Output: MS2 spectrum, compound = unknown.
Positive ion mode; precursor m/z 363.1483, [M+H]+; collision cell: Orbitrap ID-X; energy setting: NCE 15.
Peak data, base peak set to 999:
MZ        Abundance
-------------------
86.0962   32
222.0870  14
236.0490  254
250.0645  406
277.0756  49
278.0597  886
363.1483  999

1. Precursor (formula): C17H23N4O3S+
2. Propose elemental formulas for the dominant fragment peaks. 278.0597 C12H12N3O3S+, 277.0756 C12H13N4O2S+, 250.0645 C11H12N3O2S+, 236.0490 C10H10N3O2S+, 86.0962 C5H12N+
3. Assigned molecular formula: C17H22N4O3S
4. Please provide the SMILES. Cc1cnc2c(c1SCC(=O)NC1CCCC1)c(=O)n(C)c(=O)n2C
